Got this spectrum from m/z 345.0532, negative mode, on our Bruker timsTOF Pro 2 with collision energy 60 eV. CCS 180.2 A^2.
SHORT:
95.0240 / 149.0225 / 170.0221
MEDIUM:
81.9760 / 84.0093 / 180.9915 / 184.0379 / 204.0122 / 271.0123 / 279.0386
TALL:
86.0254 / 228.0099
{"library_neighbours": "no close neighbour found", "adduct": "[M-H]-", "neutral_mass": "346.0599", "candidate_formulas": "C14H13F3N2O3S (+1.7 ppm), C12H16ClN4O4P (+2.0 ppm), C14H16ClF5S (+6.8 ppm), C24H10O3 (-7.3 ppm); 124 CHNOPSFCl formulas within 10 ppm", "formula": "C14H13F3N2O3S", "fragments": "228.0099 C10H5F3NS-, 86.0254 C3H4NO2-, 84.0093 C3H2NO2-, 81.9760 C3NS-", "smiles": "O=C(NC(CO)CO)c1csc(-c2cccc(C(F)(F)F)c2)n1"}
